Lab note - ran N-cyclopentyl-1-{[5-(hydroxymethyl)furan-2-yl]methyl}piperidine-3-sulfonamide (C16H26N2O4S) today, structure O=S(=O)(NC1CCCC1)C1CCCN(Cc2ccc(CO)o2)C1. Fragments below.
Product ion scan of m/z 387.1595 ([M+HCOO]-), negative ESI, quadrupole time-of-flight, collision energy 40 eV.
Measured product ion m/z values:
```text
ion at 81.0343, 48
ion at 147.0336, 58
ion at 147.0373, 68
ion at 147.0411, 66
ion at 148.0421, 894
ion at 231.1160, 34
ion at 231.1207, 96
ion at 311.1407, 31
ion at 311.1484, 94
ion at 323.1489, 38
ion at 341.1546, 999
ion at 342.1506, 40
```
Ion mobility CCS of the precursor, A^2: 185.5
